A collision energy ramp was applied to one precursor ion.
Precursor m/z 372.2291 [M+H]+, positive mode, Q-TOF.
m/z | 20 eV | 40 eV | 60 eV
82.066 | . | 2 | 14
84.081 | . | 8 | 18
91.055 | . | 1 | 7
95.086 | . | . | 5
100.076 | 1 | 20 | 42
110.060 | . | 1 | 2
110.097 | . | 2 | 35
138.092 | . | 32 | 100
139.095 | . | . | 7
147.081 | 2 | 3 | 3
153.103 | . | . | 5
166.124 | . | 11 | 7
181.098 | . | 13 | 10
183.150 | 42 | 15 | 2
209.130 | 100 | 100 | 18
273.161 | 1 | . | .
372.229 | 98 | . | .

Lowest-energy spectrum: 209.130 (C11H17N2O2+) on top. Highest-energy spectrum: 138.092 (C8H12NO+) on top.
What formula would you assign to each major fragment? 209.130 C11H17N2O2+; 183.150 C10H19N2O+; 181.098 C9H13N2O2+; 166.124 C10H16NO+; 138.092 C8H12NO+; 110.097 C7H12N+; 100.076 C5H10NO+; 84.081 C5H10N+. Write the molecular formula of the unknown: C21H29N3O3. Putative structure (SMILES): O=C(NCC1CCOc2ccccc21)N1CCC(N2CCCCC2=O)CC1. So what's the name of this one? N-[(3,4-dihydro-2H-1-benzopyran-4-yl)methyl]-2-oxo-[1,4'-bipiperidine]-1'-carboxamide.
